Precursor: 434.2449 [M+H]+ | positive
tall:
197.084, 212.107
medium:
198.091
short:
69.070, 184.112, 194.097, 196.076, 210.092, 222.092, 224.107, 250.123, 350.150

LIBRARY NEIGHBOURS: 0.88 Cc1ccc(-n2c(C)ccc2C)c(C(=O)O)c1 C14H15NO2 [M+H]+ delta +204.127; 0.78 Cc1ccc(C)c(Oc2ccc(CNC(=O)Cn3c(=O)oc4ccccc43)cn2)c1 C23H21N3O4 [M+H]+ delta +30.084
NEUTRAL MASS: 433.2365
CANDIDATE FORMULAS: C23H38ClF2NS (-1.2 ppm), C24H36NO4P (-1.3 ppm), C17H33FN7O3P (+2.2 ppm), C26H31N3O3 (+2.5 ppm), C24H33F2N3S (+3.0 ppm); 46 CHNOPSFCl formulas within 5 ppm
FORMULA: C26H31N3O3
FRAGMENTS: 212.107 C14H14NO+, 198.091 C13H12NO+, 197.084 C13H11NO+
RDBE: 13
CLASS: Organoheterocyclic compounds > Benzopyrans > 1-benzopyrans
GROUPS: lactam; benzene ring; indole; piperazine; pyrrolidine
SMILES: C=CC(C)(C)c1[nH]c2cc3c(cc2c1CC1NC(=O)C2CCCN2C1=O)C=CC(C)(C)O3
NAME: Asperversiamide F
MAIN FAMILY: Trichocomaceae
INSTRUMENT: Orbitrap ID-X
COLLISION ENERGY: 60% (normalized)
